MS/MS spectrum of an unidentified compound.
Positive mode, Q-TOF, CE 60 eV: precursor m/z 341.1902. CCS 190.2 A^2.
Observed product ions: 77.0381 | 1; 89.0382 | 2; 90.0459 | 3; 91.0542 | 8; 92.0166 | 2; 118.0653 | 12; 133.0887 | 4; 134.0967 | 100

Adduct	[M+H]+
Formula	C17H28N2O3S
Smiles	CC(NCc1ccc(S(=O)(=O)N(C)C)cc1)C1(O)CCCCC1
